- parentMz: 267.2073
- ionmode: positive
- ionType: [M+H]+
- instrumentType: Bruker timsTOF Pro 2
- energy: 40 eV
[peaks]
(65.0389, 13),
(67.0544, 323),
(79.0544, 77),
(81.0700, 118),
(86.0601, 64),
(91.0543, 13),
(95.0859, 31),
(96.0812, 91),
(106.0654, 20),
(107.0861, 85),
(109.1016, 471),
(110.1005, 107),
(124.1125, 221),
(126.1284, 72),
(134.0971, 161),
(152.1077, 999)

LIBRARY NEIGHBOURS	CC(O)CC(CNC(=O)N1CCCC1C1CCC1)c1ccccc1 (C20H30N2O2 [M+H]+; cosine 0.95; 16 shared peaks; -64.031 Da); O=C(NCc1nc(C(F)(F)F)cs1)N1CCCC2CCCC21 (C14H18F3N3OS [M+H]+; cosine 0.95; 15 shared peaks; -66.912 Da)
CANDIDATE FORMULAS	C8H26N8S (-0.3 ppm), C12H27FN2O3 (-2.1 ppm), C15H26N2O2 (+2.2 ppm); 5 CHNOPSFCl formulas within 10 ppm
FORMULA	C15H26N2O2
FRAGMENTS	152.1077 C9H14NO+; 109.1016 C8H13+; 67.0544 C5H7+
RDBE	4
SMILES	C1CCN(C(=O)NCCC2CCCO2)C2CCCC12
